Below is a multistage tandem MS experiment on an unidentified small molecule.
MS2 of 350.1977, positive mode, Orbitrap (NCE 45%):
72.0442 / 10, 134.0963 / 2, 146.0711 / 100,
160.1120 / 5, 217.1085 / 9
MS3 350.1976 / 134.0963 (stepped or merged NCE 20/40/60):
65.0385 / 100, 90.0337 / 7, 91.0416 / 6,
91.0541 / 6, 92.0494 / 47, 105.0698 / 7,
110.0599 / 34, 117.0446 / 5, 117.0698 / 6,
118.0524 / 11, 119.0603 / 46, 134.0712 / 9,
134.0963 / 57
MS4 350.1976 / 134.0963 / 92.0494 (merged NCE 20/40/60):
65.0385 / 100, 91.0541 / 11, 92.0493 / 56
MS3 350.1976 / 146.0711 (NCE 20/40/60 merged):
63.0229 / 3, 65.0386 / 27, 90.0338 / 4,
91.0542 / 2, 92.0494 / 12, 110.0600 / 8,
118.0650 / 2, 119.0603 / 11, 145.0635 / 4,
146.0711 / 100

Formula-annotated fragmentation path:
C20H24N5O+, minus C11H12N4O gives C9H12N+, minus C3H6 gives C6H6N+
C20H24N5O+, minus C12H16N2O gives C8H8N3+
{"adduct": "[M+H]+", "formula": "C20H23N5O", "smiles": "Cc1cnc2c(cnn2CC(=O)NCCN2CCc3ccccc3C2)c1"}
